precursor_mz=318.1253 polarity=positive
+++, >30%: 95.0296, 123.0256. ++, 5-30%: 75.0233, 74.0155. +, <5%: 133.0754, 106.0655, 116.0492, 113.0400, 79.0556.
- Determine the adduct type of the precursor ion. [M+H]+
- Possible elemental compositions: C8H18ClF2N7O2 (+0.5 ppm), C16H16FN3O3 (+1.4 ppm), C14H21FNO4P (-3.8 ppm), C12H20F4NO2P (+3.9 ppm); 51 CHNOPSFCl formulas within 10 ppm
- From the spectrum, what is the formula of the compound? C16H16FN3O3
- Give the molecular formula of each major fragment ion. 133.0754 C8H9N2+; 123.0256 C7H4FO+; 95.0296 C6H4F+; 75.0233 C6H3+
- What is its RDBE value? 10
- SMILES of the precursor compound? O=C(O)c1cn[nH]c1C1CCCCN1C(=O)c1cccc(F)c1
- Which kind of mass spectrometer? Bruker timsTOF Pro 2
- CE: 60 eV
- Collision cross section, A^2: 168.8
